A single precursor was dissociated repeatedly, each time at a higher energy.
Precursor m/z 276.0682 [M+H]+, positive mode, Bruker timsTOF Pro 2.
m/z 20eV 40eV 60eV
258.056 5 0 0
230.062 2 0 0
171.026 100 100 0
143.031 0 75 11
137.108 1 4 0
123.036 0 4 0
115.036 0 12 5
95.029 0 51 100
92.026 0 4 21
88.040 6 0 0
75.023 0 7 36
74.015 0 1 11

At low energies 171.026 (C8H5F2O2+) dominates the spectrum; 95.029 (C6H4F+) does so at high energies.
Formula	C11H11F2NO5
Name	(2S)-2-{[3-(difluoromethoxy)phenyl]formamido}-3-hydroxypropanoic acid
Smiles	c1ccc(OC(F)F)cc1C(=O)NC(CO)C(=O)O
